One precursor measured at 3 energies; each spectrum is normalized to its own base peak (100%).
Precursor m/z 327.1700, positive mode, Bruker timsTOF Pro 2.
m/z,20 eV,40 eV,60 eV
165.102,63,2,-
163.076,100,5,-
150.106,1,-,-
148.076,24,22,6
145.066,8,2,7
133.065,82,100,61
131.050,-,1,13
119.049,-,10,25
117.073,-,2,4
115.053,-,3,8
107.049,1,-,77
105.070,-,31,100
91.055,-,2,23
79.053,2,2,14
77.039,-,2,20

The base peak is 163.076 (C10H11O2+) when the collision energy is low and 105.070 (C8H9+) when it is high.
1. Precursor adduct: [M+H]+
2. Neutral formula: C19H22N2O3
3. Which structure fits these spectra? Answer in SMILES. N(Cc1cccc(C(=O)NC)c1)C1c2ccccc2OCC1CO
